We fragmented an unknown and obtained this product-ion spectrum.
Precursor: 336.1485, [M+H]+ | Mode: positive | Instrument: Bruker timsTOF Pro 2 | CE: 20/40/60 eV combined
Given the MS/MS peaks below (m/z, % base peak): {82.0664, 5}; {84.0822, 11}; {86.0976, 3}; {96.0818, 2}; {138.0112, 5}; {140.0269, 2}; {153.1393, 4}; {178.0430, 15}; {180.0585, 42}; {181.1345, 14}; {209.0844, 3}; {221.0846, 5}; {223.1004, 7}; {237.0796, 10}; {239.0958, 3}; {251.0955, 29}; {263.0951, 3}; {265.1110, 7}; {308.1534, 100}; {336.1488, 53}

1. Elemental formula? C17H22ClN3O2
2. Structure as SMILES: CN1CCCN(C2CCCN(c3ccccc3Cl)C2=O)CC1=O
3. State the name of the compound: 4-[1-(2-chlorophenyl)-2-oxopiperidin-3-yl]-1-methyl-1,4-diazepan-2-one
